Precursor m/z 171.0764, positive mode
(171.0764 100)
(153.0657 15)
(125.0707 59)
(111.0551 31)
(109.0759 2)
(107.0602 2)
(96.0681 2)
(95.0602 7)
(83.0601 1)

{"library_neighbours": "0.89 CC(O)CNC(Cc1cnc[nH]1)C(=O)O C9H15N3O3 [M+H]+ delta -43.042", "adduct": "[M+H]+", "formula": "C7H10N2O3", "neutral_losses": "H2O (water) to 153.0657; CH2O2 (formic acid (or H2O + CO)) to 125.0707", "groups": "carboxylic acid; alcohol; pyrazole", "smiles": "Cn1cc(CC(O)C(=O)O)cn1", "instrument": "Orbitrap ID-X", "collision_energy": "NCE 20%"}
